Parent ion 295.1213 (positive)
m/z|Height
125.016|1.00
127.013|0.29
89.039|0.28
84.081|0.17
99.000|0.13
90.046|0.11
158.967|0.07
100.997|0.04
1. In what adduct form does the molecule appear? [M+H]+
2. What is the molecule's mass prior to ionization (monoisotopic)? 294.1135
3. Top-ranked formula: C15H19ClN2O2
4. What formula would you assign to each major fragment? 125.016 C7H6Cl+; 89.039 C7H5+; 84.081 C5H10N+
5. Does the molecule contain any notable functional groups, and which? amide, benzene ring, piperidine, aryl chloride
6. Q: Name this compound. N-{1-[2-(3-chlorophenyl)acetyl]piperidin-4-yl}acetamide
7. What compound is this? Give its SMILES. C1CN(C(=O)Cc2cccc(Cl)c2)CCC1NC(C)=O
8. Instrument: Bruker timsTOF Pro 2
9. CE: 60 eV
10. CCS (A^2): 167.3
